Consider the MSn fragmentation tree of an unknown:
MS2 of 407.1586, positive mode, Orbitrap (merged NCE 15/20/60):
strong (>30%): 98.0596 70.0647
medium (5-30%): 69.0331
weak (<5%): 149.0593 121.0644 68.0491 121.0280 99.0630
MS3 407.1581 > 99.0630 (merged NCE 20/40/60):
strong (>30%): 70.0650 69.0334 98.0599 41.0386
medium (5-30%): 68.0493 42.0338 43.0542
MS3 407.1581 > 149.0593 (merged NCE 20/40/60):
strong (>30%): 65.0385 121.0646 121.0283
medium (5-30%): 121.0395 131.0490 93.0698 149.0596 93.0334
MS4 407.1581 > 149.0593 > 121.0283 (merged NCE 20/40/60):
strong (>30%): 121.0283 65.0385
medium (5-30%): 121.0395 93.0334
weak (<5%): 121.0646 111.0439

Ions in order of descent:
C21H22F3N2O3+ -(C12H13F3N2O)-> C9H9O2+ -(C2H4)-> C7H5O2+
Adduct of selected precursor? [M+H]+
Which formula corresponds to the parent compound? C21H21F3N2O3
What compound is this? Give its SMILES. CCOc1ccccc1C(=O)N(CN1CCCC1=O)c1cccc(C(F)(F)F)c1
